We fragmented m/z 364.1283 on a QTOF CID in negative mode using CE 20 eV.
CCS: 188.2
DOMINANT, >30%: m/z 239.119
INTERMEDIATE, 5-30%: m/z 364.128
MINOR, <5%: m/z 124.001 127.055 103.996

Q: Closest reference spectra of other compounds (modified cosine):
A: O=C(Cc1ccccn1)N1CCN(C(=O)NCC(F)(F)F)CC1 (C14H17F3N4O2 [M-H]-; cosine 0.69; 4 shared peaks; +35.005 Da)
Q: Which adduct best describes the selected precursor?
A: [M-H]-
Q: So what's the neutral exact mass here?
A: 365.1351
Q: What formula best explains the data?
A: C18H18F3N3O2
Q: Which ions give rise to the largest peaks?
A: 239.119 C15H15N2O-
Q: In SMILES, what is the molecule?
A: O=C(NCC(F)(F)F)N1CCN(C(=O)c2cccc3ccccc23)CC1
Q: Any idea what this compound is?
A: 4-(naphthalene-1-carbonyl)-N-(2,2,2-trifluoroethyl)piperazine-1-carboxamide
